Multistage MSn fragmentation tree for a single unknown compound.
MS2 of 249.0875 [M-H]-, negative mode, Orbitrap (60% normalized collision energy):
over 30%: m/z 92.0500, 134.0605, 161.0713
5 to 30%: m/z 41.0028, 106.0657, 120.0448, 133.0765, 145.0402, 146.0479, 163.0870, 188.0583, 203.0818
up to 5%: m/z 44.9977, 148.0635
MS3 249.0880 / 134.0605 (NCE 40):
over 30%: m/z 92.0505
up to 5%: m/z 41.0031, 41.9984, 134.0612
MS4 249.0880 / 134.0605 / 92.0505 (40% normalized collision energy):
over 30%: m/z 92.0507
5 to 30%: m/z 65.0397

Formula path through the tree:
C12H13N2O4-, minus C4H5NO3 gives C8H8NO-, minus C2H2O gives C6H6N-
Molecular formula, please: C12H14N2O4
Best-matching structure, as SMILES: c1(NC(C)=O)ccc(C(=O)N(C)CC(=O)O)cc1
